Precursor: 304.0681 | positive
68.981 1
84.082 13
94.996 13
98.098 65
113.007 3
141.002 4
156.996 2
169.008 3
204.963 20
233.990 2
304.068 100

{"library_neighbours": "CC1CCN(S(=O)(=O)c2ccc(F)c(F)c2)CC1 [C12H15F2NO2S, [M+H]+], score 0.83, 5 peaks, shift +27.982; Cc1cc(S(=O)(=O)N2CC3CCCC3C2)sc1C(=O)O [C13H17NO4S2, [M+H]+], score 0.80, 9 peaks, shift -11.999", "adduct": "[M+H]+", "formula": "C12H17NO4S2", "name": "3-methyl-5-[(4-methylpiperidin-1-yl)sulfonyl]thiophene-2-carboxylic acid", "smiles": "Cc1cc(S(=O)(=O)N2CCC(C)CC2)sc1C(=O)O", "instrument": "Bruker timsTOF Pro 2", "collision_energy": "20/40/60 eV combined", "ccs": "163.8"}
